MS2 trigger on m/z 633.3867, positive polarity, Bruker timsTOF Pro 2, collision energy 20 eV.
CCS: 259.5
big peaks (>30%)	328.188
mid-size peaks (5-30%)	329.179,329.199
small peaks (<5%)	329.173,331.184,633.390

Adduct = [2M+Na]+
Formula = C18H27NO3
Fragments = 328.188 C18H27NNaO3+
